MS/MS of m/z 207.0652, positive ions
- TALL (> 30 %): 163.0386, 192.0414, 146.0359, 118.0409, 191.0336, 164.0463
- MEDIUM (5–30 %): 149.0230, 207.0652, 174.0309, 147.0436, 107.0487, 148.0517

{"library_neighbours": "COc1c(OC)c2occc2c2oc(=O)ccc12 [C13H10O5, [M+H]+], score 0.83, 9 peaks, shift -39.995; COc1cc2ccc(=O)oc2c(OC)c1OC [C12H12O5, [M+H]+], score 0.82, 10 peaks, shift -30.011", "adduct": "[M+H]+", "neutral_mass": "206.0579", "formula": "C11H10O4", "precursor_ion": "C11H11O4+", "fragments": "192.0414 C10H8O4+, 191.0336 C10H7O4+, 174.0309 C10H6O3+, 164.0463 C9H8O3+, 163.0386 C9H7O3+, 149.0230 C8H5O3+, 146.0359 C9H6O2+, 118.0409 C8H6O+", "rdbe": "7", "np_class": "Shikimates and Phenylpropanoids; Coumarins; Simple coumarins", "smiles": "COc1ccc2ccc(=O)oc2c1OC", "name": "7,8-Dimethoxycoumarin", "main_family": "Rutaceae", "instrument": "Orbitrap ID-X", "collision_energy": "NCE 45%"}
